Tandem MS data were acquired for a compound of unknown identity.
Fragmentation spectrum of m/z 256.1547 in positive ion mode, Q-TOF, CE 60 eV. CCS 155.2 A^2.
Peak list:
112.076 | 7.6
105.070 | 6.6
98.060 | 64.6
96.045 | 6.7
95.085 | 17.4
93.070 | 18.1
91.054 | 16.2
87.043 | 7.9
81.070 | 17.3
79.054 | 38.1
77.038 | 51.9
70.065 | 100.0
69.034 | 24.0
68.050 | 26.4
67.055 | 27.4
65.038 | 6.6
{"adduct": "[M+H]+", "formula": "C13H21NO4", "smiles": "O=C(O)C1CCN(C(=O)CCC2CCOCC2)C1"}
